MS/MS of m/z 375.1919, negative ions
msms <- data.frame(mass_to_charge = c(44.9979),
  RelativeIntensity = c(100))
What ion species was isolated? [M+HCOO]-. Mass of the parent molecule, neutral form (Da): 330.1943. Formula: C19H26N2O3. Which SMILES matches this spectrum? COc1ccc(N2CC(CNC(=O)C3CCCCC3)CC2=O)cc1. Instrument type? Orbitrap ID-X. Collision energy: NCE 20%.
